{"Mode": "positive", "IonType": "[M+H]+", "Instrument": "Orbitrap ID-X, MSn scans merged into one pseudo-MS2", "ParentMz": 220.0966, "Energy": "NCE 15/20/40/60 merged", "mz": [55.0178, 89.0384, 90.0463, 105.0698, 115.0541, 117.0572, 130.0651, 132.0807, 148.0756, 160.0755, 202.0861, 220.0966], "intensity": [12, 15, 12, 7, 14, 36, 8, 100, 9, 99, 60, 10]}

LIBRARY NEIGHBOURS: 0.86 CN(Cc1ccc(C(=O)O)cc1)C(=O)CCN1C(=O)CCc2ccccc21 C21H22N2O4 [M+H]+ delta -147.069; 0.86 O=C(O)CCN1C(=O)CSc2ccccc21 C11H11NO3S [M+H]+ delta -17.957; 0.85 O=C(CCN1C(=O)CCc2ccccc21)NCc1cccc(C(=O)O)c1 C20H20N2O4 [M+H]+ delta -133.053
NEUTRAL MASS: 219.0895
FORMULA: C12H13NO3
FRAGMENTS: 202.0861 C12H12NO2+; 160.0755 C10H10NO+; 132.0807 C9H10N+; 117.0572 C8H7N+; 115.0541 C9H7+; 90.0463 C7H6+; 89.0384 C7H5+; 55.0178 C3H3O+
GROUPS: carboxylic acid; lactam; benzene ring
SMILES: O=C(O)CCN1C(=O)CCc2ccccc21
